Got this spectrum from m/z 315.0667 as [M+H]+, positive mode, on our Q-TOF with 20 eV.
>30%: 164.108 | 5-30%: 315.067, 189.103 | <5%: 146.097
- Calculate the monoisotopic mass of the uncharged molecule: 314.0589
- Candidate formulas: C14H16Cl2N2O2 (+1.7 ppm), C20H11ClN2 (-5.3 ppm), C10H8F2N6O4 (+6.1 ppm); 82 CHNOPSFCl formulas within 10 ppm
- Candidate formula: C14H16Cl2N2O2
- Main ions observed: 189.103 C11H13N2O+; 164.108 C10H14NO+
- Structural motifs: urea; benzene ring; morpholine
- Compound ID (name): N-(3,3-dichloroprop-2-en-1-yl)-2-phenylmorpholine-4-carboxamide
- Enter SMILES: O=C(NCC=C(Cl)Cl)N1CCOC(c2ccccc2)C1
